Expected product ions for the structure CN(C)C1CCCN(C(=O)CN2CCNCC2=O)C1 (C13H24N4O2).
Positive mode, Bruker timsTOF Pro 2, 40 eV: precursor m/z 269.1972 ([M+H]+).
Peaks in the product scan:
<5%	129.138
5-30%	84.081 113.071 141.066 224.140
>30%	85.077
